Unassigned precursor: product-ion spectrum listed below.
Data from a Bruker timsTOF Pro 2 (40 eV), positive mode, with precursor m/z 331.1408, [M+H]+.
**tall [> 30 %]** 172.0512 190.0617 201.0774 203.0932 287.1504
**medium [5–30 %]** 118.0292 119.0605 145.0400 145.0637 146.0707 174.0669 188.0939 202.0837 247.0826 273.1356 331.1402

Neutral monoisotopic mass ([M+H]+): 331.1408 - 1.0073 = 330.1335 Da
55 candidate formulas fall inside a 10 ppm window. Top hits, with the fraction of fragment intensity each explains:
C16H18N4O4 +2.2 ppm, 100%
C14H23N2O5P -2.8 ppm, 94%
C14H15FN8O -5.3 ppm, 93%
C16H18F4N2O -6.1 ppm, 91%
Selected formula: C16H18N4O4 (error +2.2 ppm, RDBE 10).
Fragment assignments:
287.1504 C15H19N4O2+, loss of carbon dioxide (CO2)
273.1356 C14H17N4O2+, loss of C2H2O2
247.0826 C11H11N4O3+, loss of C5H8O
203.0932 C10H11N4O+, loss of C6H8O3
201.0774 C10H9N4O+, loss of C6H10O3
174.0669 C9H8N3O+, loss of C7H11NO3
172.0512 C9H6N3O+, loss of C7H13NO3
146.0707 C8H8N3+, loss of C8H11NO4
118.0292 C7H4NO+, loss of C9H15N3O3
Give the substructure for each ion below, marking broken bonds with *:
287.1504 *CN(C(=O)c1ccc(-n2cncn2)cc1)C1CCOCC1
273.1356 *N(C(=O)c1ccc(-n2cncn2)cc1)C1CCOCC1
247.0826 *N(CC(=O)O)C(=O)c1ccc(-n2cncn2)cc1
203.0932 *CN(*)C(=O)c1ccc(-n2cncn2)cc1
This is 2-[N-(oxan-4-yl)-1-[4-(1H-1,2,4-triazol-1-yl)phenyl]formamido]acetic acid (C16H18N4O4): c1cc(C(=O)N(CC(=O)O)C2CCOCC2)ccc1-n1cncn1
